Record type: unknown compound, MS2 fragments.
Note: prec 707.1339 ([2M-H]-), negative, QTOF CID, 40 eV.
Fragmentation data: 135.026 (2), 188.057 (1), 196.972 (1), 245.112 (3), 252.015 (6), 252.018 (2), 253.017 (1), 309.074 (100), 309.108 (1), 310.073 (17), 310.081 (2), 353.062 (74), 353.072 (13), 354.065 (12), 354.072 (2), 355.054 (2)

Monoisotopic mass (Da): 354.0708. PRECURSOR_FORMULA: C30H35N4O8S4-. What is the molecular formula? C15H18N2O4S2. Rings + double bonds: 8. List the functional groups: carboxylic acid; tertiary amine; sulfonamide; benzene ring; thiophene. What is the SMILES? O=C(O)CN1CCCN(S(=O)(=O)c2csc3ccccc23)CC1. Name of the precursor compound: 2-[4-(1-benzothiophene-3-sulfonyl)-1,4-diazepan-1-yl]acetic acid.
